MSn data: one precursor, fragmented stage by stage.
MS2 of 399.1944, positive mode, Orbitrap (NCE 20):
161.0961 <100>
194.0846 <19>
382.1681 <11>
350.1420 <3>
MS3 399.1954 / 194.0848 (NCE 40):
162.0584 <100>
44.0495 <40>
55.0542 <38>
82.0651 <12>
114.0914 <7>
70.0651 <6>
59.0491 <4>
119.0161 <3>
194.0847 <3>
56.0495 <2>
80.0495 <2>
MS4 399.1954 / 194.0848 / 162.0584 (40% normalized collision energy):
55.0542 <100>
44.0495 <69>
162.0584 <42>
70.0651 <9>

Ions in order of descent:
C19H31N2O5S+, minus C12H15NO2 gives C7H16NO3S+, minus CH4O gives C6H12NO2S+
adduct: [M+NH4]+
formula: C19H27NO5S
smiles: COCCN(C(=O)C1CC(C)(C)Oc2ccccc21)C1CCS(=O)(=O)C1
name: N-(1,1-dioxo-1lambda6-thiolan-3-yl)-N-(2-methoxyethyl)-2,2-dimethyl-3,4-dihydro-2H-1-benzopyran-4-carboxamide
